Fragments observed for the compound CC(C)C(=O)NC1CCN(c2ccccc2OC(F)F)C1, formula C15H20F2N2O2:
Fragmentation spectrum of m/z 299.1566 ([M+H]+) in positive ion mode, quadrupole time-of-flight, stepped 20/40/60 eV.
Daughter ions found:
|Ion m/z|Intensity|ion|
|---|---|---|
|140.1078|72|C8H14NO+|
|144.0815|33||
|152.0515|46||
|172.0758|368|C11H10NO+|
|212.0891|288|C11H12F2NO+|
|229.1156|65|C11H15F2N2O+|
|259.1450|84|C15H19N2O2+|
|299.1574|999|C15H21F2N2O2+|
